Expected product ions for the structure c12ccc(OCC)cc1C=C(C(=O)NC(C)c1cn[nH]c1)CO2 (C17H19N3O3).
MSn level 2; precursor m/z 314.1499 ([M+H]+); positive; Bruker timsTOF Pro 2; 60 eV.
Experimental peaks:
68.050 15 "C4H6N+"
69.043 2
77.037 4 "C6H5+"
91.054 18 "C7H7+"
93.034 2 "C6H5O+"
95.060 100 "C5H7N2+"
119.046 11
119.052 4
131.051 2
147.045 54 "C9H7O2+"
CCS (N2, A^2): 193.0
